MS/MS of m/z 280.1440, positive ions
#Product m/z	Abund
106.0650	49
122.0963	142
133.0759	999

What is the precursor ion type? [M+H]+
Candidate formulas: C9H21N5O3S (+0.8 ppm), C17H17N3O (-1.6 ppm), C9H19ClFN7 (-2.6 ppm), C10H14FN9 (+4.0 ppm); 7 CHNOPSFCl formulas within 5 ppm
State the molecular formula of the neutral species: C17H17N3O
Main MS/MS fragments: 133.0759 C8H9N2+, 122.0963 C8H12N+, 106.0650 C7H8N+
What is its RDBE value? 11
Molecular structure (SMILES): CCc1ccc(NC(=O)Nc2c[nH]c3ccccc23)cc1
Instrument: Orbitrap ID-X
Collision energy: NCE 30
